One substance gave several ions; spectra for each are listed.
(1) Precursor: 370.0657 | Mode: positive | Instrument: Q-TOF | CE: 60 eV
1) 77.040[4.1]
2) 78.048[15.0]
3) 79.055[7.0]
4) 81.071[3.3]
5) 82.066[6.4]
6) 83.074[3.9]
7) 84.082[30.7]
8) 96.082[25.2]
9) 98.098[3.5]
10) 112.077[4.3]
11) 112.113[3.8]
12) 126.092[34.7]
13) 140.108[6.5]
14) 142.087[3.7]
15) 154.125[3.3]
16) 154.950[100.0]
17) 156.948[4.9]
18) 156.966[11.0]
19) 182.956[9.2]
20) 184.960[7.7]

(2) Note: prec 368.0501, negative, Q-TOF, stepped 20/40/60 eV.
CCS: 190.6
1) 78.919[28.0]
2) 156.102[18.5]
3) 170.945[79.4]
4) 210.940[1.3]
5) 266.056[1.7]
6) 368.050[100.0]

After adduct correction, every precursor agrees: 369.0584 from 370.0657 as [M+H]+; 369.0574 from 368.0501 as [M-H]-.
Formula	C16H20BrNO4
Fragments	from the [M+H]+ precursor, 154.950 C6H4Br+; 126.092 C7H12NO+; 96.082 C6H10N+; 84.082 C5H10N+; 78.048 C6H6+
Smiles	O=C(O)CCC1CCCN(C(=O)COc2ccc(Br)cc2)C1
